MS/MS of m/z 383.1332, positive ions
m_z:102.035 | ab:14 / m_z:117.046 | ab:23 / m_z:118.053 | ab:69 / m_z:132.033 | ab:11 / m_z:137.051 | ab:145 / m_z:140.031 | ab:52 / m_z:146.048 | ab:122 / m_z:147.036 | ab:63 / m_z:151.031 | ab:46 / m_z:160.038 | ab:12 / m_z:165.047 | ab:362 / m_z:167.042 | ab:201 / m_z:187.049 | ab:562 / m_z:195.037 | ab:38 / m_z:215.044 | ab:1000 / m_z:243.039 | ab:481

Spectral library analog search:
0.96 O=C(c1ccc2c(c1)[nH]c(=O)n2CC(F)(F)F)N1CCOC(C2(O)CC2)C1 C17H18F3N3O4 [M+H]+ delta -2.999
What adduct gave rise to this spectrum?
[M+H]+
What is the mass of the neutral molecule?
382.1253
Possible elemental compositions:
C17H17F3N4O3 (+1.7 ppm), C16H22ClF3N2O3 (-3.1 ppm), C14H24ClFN4O3S (+4.6 ppm), C15H25ClFN2O4P (+9.1 ppm); 137 CHNOPSFCl formulas within 10 ppm
Determine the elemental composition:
C17H17F3N4O3
To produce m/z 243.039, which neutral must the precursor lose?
C7H12N2O
What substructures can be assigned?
amide; lactam; benzene ring; piperazine; imidazole; trifluoromethyl
In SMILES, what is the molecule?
O=C(c1ccc2c(c1)[nH]c(=O)n2CC(F)(F)F)N1CCN2C(=O)CCC2C1
Instrument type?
Bruker timsTOF Pro 2
CE:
60 eV
Collision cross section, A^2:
191.1
